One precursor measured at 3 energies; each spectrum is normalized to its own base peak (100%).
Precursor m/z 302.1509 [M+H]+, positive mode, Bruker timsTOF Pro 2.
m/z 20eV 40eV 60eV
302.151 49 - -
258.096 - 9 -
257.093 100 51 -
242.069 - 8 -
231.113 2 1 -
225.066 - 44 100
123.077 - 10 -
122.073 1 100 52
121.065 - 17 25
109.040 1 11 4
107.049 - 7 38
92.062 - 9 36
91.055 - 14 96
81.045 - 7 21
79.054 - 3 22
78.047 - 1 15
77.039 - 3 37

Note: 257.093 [C14H13N2O3+] is the top peak at low CE, replaced by 225.066 [C13H9N2O2+] once the energy is high.
- Product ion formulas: 257.093 C14H13N2O3+; 225.066 C13H9N2O2+; 122.073 C6H8N3+; 121.065 C8H9O+; 109.040 C5H5N2O+; 107.049 C7H7O+; 92.062 C7H8+; 91.055 C7H7+
- Formula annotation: C16H19N3O3
- Resolved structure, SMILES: CCNC(=O)Nc1ccc(Oc2ccc(C)cc2OC)nc1
- Compound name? 3-ethyl-1-[6-(2-methoxy-4-methylphenoxy)pyridin-3-yl]urea
